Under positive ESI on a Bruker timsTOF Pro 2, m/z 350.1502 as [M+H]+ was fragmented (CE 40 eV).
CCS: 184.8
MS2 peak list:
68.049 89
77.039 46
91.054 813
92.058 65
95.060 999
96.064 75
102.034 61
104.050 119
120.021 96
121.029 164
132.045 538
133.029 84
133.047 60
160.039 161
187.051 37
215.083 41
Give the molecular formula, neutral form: C20H19N3O3. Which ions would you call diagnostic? 91.054 = benzyl/tropylium; 77.039 = phenyl. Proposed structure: O=C(NCc1ccccc1)c1ccccc1OCc1nc(C2CC2)no1.
